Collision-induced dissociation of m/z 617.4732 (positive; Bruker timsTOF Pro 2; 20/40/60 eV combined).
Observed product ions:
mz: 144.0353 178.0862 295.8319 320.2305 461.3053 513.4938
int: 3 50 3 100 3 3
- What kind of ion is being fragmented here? [2M+Na]+
- Predicted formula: C16H31N3O2
- What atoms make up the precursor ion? C32H62N6NaO4+
- Label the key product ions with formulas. 320.2305 C16H31N3NaO2+
- What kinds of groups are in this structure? alcohol, tertiary amine, urea
- Putative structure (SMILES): N(C(=O)N(C)CC1(N(C)C)CCC1)C1CCCC1CCO
- Compound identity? 3-{[1-(dimethylamino)cyclobutyl]methyl}-1-[2-(2-hydroxyethyl)cyclopentyl]-3-methylurea
